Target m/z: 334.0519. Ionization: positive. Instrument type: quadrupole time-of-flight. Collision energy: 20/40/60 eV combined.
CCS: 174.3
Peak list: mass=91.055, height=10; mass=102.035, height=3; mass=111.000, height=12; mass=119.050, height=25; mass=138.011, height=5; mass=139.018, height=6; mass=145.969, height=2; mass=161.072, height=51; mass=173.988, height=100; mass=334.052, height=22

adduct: [M+H]+
fragments: 173.988 C7H6Cl2N+; 161.072 C9H9N2O+; 111.000 C6H4Cl+
formula: C16H13Cl2N3O
groups: aniline nitrogen; benzene ring; aryl chloride
smiles: Cc1ccccc1-c1nnc(CNc2cc(Cl)ccc2Cl)o1
